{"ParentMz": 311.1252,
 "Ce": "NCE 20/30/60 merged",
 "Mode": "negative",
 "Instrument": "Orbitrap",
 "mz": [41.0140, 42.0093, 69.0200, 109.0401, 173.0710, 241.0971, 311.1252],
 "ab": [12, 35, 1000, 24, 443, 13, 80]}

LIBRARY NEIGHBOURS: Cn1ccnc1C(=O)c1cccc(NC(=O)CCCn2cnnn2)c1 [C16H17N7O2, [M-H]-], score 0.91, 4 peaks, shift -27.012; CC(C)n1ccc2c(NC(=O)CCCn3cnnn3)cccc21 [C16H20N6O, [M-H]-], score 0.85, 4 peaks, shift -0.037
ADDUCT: [M-H]-
CANDIDATE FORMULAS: C14H20N2O6 (+1.1 ppm), C15H24N2OS2 (-1.7 ppm), C12H22F2N2O3S (+1.8 ppm), C15H16N6O2 (-3.2 ppm), C23H17F (+3.4 ppm); 22 CHNOPSFCl formulas within 5 ppm
FORMULA: C15H16N6O2
SMILES: Cc1cc(=O)[nH]c2cc(NC(=O)CCCn3cnnn3)ccc12
